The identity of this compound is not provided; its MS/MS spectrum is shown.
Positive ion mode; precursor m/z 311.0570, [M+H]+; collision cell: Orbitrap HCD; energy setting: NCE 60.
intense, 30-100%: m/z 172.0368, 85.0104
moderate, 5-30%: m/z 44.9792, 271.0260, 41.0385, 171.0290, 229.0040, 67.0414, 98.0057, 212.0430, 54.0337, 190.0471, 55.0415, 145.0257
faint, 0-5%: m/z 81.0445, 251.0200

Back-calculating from [M+H]+, 311.0570 - 1.0073 yields a neutral mass of 310.0497 Da.
Elemental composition C13H9F3N4S (-0.9 ppm, RDBE 10), picked from 45 formulas within 5 ppm.
Fragments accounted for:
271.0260 C10H6F3N4S+, loss of C3H4
251.0200 C10H5F2N4S+, loss of C3H5F
145.0257 C7H4F3+, loss of C6H6N4S
41.0385 C3H5+, loss of C10H5F3N4S
Fragment-to-structure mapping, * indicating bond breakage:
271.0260 *c1nn2c(-c3cccc(C(F)(F)F)c3)nnc2s1
145.0257 *c1cccc(C(F)(F)F)c1
Best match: FC(F)(F)c1cccc(-c2nnc3sc(C4CC4)nn23)c1 [C13H9F3N4S]
